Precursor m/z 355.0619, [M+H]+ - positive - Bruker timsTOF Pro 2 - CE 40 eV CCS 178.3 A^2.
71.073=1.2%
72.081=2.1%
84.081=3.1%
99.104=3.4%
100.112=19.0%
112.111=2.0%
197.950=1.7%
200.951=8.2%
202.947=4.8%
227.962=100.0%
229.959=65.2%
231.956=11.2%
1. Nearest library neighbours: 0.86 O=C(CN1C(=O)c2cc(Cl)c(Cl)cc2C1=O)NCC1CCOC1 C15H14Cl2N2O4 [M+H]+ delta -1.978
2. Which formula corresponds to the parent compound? C16H16Cl2N2O3
3. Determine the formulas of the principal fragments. 227.962 C9H4Cl2NO2+, 200.951 C8H3Cl2O2+, 100.112 C6H14N+
4. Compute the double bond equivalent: 9
5. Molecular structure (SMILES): C=C(C)CN(CC)C(=O)CN1C(=O)c2cc(Cl)c(Cl)cc2C1=O
